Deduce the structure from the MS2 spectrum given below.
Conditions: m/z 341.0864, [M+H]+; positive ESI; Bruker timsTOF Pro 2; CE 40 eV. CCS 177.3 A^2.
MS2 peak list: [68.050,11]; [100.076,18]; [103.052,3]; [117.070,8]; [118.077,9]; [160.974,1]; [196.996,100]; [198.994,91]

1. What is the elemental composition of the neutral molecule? C15H21BrN2O2
2. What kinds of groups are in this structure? amide, methoxy, secondary amine, benzene ring, pyrrolidine, aryl bromide
3. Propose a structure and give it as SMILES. COC1CNC(C(=O)NCc2c(C)cc(Br)cc2C)C1
